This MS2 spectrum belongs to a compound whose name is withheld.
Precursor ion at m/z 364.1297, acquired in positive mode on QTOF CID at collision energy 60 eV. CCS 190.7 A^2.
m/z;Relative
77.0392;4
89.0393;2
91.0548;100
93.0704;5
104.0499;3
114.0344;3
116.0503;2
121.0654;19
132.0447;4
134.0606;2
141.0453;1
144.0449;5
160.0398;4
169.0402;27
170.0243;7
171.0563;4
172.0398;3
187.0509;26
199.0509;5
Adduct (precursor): [M+H]+. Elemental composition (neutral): C20H17N3O4. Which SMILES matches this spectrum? COc1ccccc1CNC(=O)Cn1cnc2c(oc3ccccc32)c1=O.
